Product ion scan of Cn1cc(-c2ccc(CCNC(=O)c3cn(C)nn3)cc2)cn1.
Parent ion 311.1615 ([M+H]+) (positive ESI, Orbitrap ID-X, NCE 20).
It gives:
'71.060' '3' / '82.029' '3' / '84.044' '4' / '144.081' '2' / '185.107' '100' [C12H13N2+] / '197.108' '4' / '207.092' '4' / '209.107' '6' / '212.118' '8' [C13H14N3+] / '214.134' '3' / '224.118' '11' / '226.134' '3' / '238.134' '10' / '240.137' '42' / '252.113' '6' / '255.161' '6' / '265.145' '8' / '279.124' '2' / '283.156' '4' / '311.161' '13' [C16H19N6O+]
